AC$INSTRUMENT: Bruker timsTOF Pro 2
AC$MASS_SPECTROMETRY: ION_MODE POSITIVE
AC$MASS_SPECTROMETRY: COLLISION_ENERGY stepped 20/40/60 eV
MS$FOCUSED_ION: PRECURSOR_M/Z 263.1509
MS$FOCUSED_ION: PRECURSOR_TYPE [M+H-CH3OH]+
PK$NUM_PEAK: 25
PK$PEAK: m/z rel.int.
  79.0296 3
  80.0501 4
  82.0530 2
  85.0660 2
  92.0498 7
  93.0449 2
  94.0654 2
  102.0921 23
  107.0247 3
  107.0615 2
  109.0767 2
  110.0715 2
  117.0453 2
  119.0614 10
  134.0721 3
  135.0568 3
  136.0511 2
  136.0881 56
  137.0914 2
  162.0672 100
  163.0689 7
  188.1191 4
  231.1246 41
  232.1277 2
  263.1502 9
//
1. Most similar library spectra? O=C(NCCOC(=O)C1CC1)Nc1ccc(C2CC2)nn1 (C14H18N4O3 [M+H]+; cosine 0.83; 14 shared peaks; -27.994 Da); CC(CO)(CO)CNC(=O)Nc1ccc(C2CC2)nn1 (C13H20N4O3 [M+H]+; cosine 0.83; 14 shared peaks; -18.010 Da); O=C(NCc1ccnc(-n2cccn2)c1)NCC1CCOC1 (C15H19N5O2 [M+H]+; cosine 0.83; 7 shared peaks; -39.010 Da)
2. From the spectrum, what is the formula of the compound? C14H22N4O3
3. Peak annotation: 231.1246 C12H15N4O+; 162.0672 C8H8N3O+; 136.0881 C7H10N3+; 134.0721 C7H8N3+; 119.0614 C7H7N2+; 107.0247 C5H3N2O+; 102.0921 C5H12NO+; 80.0501 C5H6N+
4. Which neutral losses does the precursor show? CH4O (methanol) to 231.1246
5. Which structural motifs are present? methoxy; urea
6. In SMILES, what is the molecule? CCC(NC(=O)Nc1ccc(C2CC2)nn1)C(OC)OC
7. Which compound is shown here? 1-(6-cyclopropylpyridazin-3-yl)-3-(1,1-dimethoxybutan-2-yl)urea
